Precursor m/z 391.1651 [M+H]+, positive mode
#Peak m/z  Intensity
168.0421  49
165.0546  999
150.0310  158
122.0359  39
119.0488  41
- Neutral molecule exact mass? 390.1580
- From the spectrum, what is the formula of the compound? C23H22N2O4
- Assign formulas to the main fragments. 165.0546 C9H9O3+, 150.0310 C8H6O3+, 122.0359 C7H6O2+, 119.0488 C8H7O+
- Determine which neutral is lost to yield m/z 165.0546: C14H14N2O
- Structure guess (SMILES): COc1cccc(OC)c1C(=O)Nc1cccc(NC(=O)c2ccccc2C)c1
- Which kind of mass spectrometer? Orbitrap ID-X
- Energy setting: NCE 60%
